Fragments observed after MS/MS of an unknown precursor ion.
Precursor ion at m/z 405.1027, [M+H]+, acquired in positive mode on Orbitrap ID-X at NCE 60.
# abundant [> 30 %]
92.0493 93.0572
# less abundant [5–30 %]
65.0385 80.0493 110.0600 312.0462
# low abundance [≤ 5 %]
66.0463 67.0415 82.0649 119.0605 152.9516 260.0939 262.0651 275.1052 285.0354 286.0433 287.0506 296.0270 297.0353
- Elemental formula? C21H14ClFN6
- Substance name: Tpl2 Kinase Inhibitor
- Resolved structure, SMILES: N#Cc1cnc2cnc(NCc3cccnc3)cc2c1Nc1ccc(F)c(Cl)c1
